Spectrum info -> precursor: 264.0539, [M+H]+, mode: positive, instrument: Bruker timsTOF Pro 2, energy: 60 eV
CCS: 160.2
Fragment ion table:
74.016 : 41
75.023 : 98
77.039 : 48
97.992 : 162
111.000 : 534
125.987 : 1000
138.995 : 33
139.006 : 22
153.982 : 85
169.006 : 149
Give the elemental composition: C12H10ClN3O2. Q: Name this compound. 4-chloro-2-methoxy-N-(pyrazin-2-yl)benzamide. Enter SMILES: COc1cc(Cl)ccc1C(=O)Nc1cnccn1.
